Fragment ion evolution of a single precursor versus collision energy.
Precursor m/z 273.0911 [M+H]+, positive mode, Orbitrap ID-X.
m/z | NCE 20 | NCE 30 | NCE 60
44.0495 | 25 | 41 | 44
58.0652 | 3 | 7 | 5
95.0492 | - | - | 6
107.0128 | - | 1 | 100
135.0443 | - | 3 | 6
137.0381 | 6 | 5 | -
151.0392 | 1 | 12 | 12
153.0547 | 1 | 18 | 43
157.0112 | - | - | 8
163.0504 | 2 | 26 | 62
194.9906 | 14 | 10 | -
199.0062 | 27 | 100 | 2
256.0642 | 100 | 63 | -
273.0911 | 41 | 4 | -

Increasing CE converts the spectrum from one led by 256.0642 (C11H14NO4S+) to one led by 107.0128 (C6H3O2+).
Identify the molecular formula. C11H16N2O4S
Name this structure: N-(2-aminoethyl)-N-methyl-2,3-dihydro-1,4-benzodioxine-6-sulfonamide
Output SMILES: c12cc(S(=O)(=O)N(C)CCN)ccc1OCCO2
